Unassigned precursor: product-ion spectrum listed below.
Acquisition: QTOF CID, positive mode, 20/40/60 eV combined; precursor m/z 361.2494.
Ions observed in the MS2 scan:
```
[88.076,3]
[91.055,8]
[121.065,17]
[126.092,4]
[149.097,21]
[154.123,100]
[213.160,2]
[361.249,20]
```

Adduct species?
[M+H]+
Candidate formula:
C21H32N2O3
SMILES:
COc1ccccc1C(C)(C)NC(=O)CC1(N2CCOCC2)CCCC1
